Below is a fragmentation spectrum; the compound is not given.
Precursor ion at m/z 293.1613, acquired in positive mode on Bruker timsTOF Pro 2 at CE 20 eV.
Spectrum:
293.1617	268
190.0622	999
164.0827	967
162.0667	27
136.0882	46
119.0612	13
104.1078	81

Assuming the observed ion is [M+H]+, M is 293.1613 - 1.0073 = 292.1540 Da.
10 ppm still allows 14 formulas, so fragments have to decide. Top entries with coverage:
C14H20N4O3 +1.7 ppm, 100%
C11H21FN4O4 -2.3 ppm, 99%
C12H25N2O4P -4.0 ppm, 99%
C13H25ClN2O3 -4.6 ppm, 99%
C8H21N8O2P +5.2 ppm, 98%
Most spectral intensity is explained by C14H20N4O3; it sits at +1.7 ppm with RDBE 7.
Reading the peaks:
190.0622 C9H8N3O2+, loss of C5H13NO
164.0827 C8H10N3O+, loss of C6H11NO2
136.0882 C7H10N3+, loss of C7H11NO3
104.1078 C5H14NO+, loss of C9H7N3O2
The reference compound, CCC(COC)NC(=O)Nc1cc(-c2ccco2)nn1C, has the formula C14H20N4O3.
